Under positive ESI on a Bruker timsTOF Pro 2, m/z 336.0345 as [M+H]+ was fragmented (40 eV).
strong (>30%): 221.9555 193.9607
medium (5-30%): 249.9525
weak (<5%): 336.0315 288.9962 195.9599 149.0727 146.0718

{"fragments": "288.9962 C13H10BrN2O+; 249.9525 C10H5BrNO2+; 221.9555 C9H5BrNO+; 193.9607 C8H5BrN+", "formula": "C14H14BrN3O2", "rdbe": "9", "groups": "amide, primary amine, benzene ring, pyridine, pyrrolidine, aryl bromide", "smiles": "C1C(N)CCN1C(=O)c1cc(O)nc2ccc(Br)cc12", "name": "4-[(3S)-3-aminopyrrolidine-1-carbonyl]-6-bromoquinolin-2-ol"}
